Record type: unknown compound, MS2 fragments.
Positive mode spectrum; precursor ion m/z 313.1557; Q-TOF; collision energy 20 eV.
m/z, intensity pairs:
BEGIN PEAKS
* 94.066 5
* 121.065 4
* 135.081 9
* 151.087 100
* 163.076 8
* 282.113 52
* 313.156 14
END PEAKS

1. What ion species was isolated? [M+H]+
2. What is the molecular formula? C18H20N2O3
3. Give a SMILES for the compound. CNC(=O)c1cccc(NC(=O)CCc2cccc(OC)c2)c1
